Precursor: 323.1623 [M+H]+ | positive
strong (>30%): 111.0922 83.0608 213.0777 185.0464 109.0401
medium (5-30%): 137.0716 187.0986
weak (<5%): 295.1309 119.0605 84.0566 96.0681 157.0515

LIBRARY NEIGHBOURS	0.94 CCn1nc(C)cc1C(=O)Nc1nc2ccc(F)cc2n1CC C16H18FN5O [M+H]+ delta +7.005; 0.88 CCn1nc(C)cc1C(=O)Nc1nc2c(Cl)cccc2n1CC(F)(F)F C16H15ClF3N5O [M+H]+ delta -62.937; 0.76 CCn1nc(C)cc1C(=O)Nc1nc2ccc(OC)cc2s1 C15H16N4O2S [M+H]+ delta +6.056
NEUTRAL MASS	322.1542
CANDIDATE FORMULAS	C17H18N6O (+2.5 ppm), C16H23ClN4O (-3.2 ppm), C13H23F5O3 (-5.3 ppm), C14H28ClN2O2P (-8.3 ppm); 39 CHNOPSFCl formulas within 10 ppm
FORMULA	C17H18N6O
FRAGMENTS	213.0777 C11H9N4O+, 187.0986 C10H11N4+, 185.0464 C9H5N4O+, 137.0716 C7H9N2O+, 111.0922 C6H11N2+, 109.0401 C5H5N2O+, 83.0608 C4H7N2+
SMILES	CCn1nc(C)cc1C(=O)Nc1nc2cc(C#N)ccc2n1CC
NAME	N-(5-cyano-1-ethyl-1H-1,3-benzodiazol-2-yl)-1-ethyl-3-methyl-1H-pyrazole-5-carboxamide
INSTRUMENT	Bruker timsTOF Pro 2
COLLISION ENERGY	40 eV
CCS	186.1
